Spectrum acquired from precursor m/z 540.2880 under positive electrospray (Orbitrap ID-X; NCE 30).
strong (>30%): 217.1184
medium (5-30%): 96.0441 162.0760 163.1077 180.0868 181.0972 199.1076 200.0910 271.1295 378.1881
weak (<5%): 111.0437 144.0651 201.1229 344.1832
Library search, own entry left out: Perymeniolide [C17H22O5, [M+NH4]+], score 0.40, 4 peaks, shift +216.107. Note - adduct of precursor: [M+H]+. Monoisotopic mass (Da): 539.2803. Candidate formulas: C18H41F4N9OS2 (-0.8 ppm), C21H41N5O11 (+0.9 ppm), C30H47ClFNS2 (-2.8 ppm), C23H47ClN5O3PS (-3.4 ppm), C31H37N7S (-4.4 ppm); 120 CHNOPSFCl formulas within 5 ppm. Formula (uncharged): C21H41N5O11. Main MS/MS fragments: 217.1184 C9H17N2O4+, 199.1076 C9H15N2O3+, 163.1077 C6H15N2O3+. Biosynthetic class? Carbohydrates > Polyols > Amino cyclitols. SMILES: CNC1C(OC2OC(CO)C(N)C(O)C2O)OC2CC(N)C(OC3C(N)CC(N)C(O)C3O)OC2C1O. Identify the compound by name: apramycin. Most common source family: Streptomycetaceae.
